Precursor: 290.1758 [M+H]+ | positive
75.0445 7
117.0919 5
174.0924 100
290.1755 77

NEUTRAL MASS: 289.1678
FORMULA: C17H23NO3
GROUPS: alcohol; benzene ring; pyridine
SMILES: C(C)(C)OCC(O)COc1cc(CC)nc2ccccc12
INSTRUMENT: Bruker timsTOF Pro 2
COLLISION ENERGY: 20 eV
CCS: 173.4
